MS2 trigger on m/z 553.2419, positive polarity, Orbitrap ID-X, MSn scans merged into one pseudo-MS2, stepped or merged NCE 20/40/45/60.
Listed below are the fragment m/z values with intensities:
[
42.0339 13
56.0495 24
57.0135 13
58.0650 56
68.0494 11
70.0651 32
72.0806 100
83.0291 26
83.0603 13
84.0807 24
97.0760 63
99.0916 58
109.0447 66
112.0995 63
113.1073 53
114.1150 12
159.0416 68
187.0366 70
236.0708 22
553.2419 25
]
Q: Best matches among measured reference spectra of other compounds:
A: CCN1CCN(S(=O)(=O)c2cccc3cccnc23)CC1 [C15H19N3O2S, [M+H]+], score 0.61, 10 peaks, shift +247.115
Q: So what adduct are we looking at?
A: [M+H]+
Q: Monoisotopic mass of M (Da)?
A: 552.2348
Q: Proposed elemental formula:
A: C30H31F3N4O3
Q: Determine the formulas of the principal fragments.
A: 187.0366 C9H6F3O+; 159.0416 C8H6F3+; 113.1073 C6H13N2+; 112.0995 C6H12N2+; 99.0916 C5H11N2+; 97.0760 C5H9N2+; 72.0806 C4H10N+; 58.0650 C3H8N+
Q: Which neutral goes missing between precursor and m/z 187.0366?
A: C21H26N4O2
Q: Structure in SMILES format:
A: CCN1CCN(Cc2ccc(C(=O)Nc3ccc(C)c(Oc4ccc5c(c4)CC(=O)N5)c3)cc2C(F)(F)F)CC1
Q: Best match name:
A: DDR1-IN-1
